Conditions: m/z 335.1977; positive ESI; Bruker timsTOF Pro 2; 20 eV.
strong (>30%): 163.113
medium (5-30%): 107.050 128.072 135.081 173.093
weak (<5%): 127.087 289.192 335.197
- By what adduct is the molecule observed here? [M+H]+
- Neutral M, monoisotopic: 334.1893
- What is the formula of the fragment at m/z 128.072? C6H10NO2+
- Write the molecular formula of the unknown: C18H26N2O4
- What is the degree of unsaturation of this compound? 7
- Functional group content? carboxylic acid; amide; tertiary amine; benzene ring; pyrrolidine
- Connectivity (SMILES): CCOc1ccccc1C(CC)NC(=O)CN1CCCC1C(=O)O
